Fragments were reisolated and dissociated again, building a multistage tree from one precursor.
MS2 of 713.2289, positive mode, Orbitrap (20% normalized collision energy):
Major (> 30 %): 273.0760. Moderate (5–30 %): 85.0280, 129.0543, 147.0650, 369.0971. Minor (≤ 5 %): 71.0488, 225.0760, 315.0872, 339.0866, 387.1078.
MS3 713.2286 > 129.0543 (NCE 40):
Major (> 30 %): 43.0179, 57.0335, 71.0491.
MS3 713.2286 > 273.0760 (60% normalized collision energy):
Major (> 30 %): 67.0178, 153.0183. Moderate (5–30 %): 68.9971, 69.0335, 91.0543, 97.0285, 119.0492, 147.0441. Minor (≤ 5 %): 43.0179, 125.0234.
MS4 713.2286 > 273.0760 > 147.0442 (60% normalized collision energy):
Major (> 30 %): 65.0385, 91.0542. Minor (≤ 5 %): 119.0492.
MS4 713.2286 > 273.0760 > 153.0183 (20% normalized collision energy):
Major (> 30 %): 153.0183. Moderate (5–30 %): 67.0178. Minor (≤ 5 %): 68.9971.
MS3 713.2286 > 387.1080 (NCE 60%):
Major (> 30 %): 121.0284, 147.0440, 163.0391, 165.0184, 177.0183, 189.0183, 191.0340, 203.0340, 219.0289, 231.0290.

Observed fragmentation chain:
C32H41O18+ -(C26H32O15)-> C6H9O3+
C32H41O18+ -(C17H28O13)-> C15H13O5+ -(C6H6O3)-> C9H7O2+
C32H41O18+ -(C17H28O13)-> C15H13O5+ -(C8H8O)-> C7H5O4+
C32H41O18+ -(C12H22O10)-> C20H19O8+
Q: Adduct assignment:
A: [M+H]+
Q: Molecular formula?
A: C32H40O18
Q: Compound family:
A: Flavonoids / Flavonoid glycosides
Q: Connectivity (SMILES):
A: CC1OC(OC2C(Oc3cc(O)c4c(c3)OC(c3ccc(O)cc3)CC4=O)OC(COC3OCC(O)C(O)C3O)C(O)C2O)C(O)C(O)C1O
Q: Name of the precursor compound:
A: Theaflavanoside II
